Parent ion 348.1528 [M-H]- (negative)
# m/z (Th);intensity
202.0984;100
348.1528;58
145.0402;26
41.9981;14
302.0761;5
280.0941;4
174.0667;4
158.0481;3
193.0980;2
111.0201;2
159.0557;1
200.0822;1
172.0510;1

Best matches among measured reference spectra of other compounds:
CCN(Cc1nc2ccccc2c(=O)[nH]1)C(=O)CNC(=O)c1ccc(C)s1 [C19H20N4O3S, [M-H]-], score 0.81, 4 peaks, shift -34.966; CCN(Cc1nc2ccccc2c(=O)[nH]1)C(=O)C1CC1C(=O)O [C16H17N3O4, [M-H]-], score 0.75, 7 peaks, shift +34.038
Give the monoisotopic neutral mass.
349.1602
Formulas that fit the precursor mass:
C18H21F2N3O2 (-0.3 ppm), C8H19F4N9O2 (+0.8 ppm), C19H25FNO2P (-1.8 ppm), C13H24FN5O3S (+4.8 ppm); 24 CHNOPSFCl formulas within 5 ppm
Which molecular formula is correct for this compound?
C18H21F2N3O2
Anyone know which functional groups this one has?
amide; benzene ring; pyrimidine
Structure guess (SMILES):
CCN(Cc1nc2ccccc2c(=O)[nH]1)C(=O)C1CCC(F)(F)CC1
Instrument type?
Orbitrap ID-X
Energy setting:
stepped or merged NCE 20/30/60
